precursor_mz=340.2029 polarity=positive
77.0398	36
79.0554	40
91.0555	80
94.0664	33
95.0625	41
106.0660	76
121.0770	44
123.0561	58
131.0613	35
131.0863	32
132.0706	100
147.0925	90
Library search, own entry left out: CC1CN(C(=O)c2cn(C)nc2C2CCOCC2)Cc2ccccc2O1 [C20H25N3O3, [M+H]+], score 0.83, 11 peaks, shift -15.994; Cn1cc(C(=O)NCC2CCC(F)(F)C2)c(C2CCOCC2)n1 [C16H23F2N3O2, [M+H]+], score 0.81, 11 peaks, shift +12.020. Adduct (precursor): [M+H]+. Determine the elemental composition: C20H25N3O2. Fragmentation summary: 147.0925 C9H11N2+, 132.0706 C8H8N2+, 123.0561 C6H7N2O+, 106.0660 C7H8N+, 91.0555 C7H7+. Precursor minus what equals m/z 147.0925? C11H15NO2. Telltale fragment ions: 91.0555 = benzyl/tropylium; 77.0398 = phenyl. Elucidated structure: CC1c2ccccc2CCN1C(=O)c1cn(C)nc1C1CCOCC1. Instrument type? Bruker timsTOF Pro 2. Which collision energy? 60 eV. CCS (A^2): 180.7.
